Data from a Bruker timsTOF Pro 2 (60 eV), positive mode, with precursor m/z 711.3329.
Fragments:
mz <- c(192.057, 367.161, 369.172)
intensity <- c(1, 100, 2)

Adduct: [2M+Na]+
Formula: C17H23F3N2O2
